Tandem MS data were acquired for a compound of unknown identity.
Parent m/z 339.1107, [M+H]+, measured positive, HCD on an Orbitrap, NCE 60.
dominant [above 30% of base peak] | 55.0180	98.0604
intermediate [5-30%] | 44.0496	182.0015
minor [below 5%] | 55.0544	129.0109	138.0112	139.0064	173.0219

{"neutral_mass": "338.1033", "precursor_ion": "C16H20ClN2O4+", "fragments": "138.0112 C7H5ClN+; 98.0604 C5H8NO+; 55.0180 C3H3O+; 44.0496 C2H6N+", "formula": "C16H19ClN2O4", "rdbe": "8", "groups": "amide, benzene ring, morpholine, aryl chloride", "smiles": "CC1(C)COCCN1C(=O)CCn1c(=O)oc2cc(Cl)ccc21"}
